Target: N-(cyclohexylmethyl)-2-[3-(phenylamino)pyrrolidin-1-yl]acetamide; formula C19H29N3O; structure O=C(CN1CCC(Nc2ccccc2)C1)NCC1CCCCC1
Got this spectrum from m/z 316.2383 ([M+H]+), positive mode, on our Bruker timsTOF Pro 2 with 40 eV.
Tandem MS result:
82.065 = 79 "C5H8N+"
104.050 = 13 "C7H6N+"
118.066 = 16 "C8H8N+"
132.081 = 100 "C9H10N+"
146.097 = 14 "C10H12N+"
147.092 = 22 "C9H11N2+"
175.123 = 48 "C11H15N2+"
223.180 = 11 "C13H23N2O+"
CCS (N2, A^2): 185.8
